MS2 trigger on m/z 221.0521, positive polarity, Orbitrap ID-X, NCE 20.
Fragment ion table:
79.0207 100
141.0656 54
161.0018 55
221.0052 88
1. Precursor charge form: [M+H-H2O]+
2. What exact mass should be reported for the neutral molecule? 238.0554
3. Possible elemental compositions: C11H8F2N2O2 (0.0 ppm), C16H11Cl (+1.9 ppm), C12H12FO2P (-2.1 ppm), C14H10N2S (-4.5 ppm); 10 CHNOPSFCl formulas within 5 ppm
4. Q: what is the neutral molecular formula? C11H8F2N2O2
